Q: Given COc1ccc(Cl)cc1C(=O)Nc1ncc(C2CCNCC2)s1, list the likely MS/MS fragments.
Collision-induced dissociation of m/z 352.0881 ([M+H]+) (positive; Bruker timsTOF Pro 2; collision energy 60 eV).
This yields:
High (> 30 %):
111.001 [C4H3N2S+] / 125.988 / 169.006
Mid (5–30 %):
77.040 [C6H5+] / 97.993 [C3H2N2S+] / 113.016 [C4H5N2S+] / 153.983
Low (≤ 5 %):
74.016 [C6H2+] / 75.024 [C6H3+] / 138.995 [C5H3N2OS+] / 139.007 / 141.011 [C5H5N2OS+]
Collision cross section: 197.0
